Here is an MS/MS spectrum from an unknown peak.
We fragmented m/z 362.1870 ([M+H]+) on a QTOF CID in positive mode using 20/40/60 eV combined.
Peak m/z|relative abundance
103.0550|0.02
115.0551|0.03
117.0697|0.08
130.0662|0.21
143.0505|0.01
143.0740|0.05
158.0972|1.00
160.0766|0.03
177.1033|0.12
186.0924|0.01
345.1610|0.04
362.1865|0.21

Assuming [M+H]+, subtracting the adduct gives 362.1870 - 1.0073 = 361.1797 Da for the neutral.
59 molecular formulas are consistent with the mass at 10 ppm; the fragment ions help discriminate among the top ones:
C19H24FN3O3 -1.2 ppm, 100%
C22H23N3O2 +1.9 ppm, 100%
C17H24ClN7 +4.3 ppm, 100%
C15H20FN9O +6.2 ppm, 100%
Same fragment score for C22H23N3O2 and C17H24ClN7; reported formula C22H23N3O2 (error +1.9 ppm, RDBE 13).
Explaining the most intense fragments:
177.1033 C10H13N2O+, loss of C12H11NO
158.0972 C11H12N+, loss of C11H12N2O2
143.0740 C10H9N+, loss of C12H15N2O2
130.0662 C9H8N+, loss of C13H16N2O2; indolylmethyl (quinolinium)
117.0697 C9H9+, loss of C13H15N3O2
Portions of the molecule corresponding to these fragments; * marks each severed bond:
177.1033 *N1CCc2c(cccc2C(N)=O)C1
158.0972 *Cc1cn(CC)c2ccccc12
143.0740 *c1cn(CC)c2ccccc12
We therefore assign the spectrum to CCn1cc(CC(=O)N2CCc3c(cccc3C(N)=O)C2)c2ccccc21, a compound of formula C22H23N3O2.
